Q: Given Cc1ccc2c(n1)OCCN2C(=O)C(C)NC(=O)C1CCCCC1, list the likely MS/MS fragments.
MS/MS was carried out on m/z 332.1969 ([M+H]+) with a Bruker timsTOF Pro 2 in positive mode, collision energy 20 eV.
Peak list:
tall (30-100%) at m/z 332.197; 151.088.
medium (5-30%) at m/z 182.118; 154.123.
short (0-5%) at m/z 222.124.
Collision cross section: 184.4
